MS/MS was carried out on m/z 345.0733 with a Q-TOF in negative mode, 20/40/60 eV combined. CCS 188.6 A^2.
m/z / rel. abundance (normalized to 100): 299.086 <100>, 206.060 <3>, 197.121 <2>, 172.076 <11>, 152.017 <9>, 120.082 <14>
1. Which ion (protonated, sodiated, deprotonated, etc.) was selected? [M-H]-
2. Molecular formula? C17H18N2O2S2
3. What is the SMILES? Cc1cccc(NC(=O)C2CSCN2C(=O)c2ccsc2)c1C
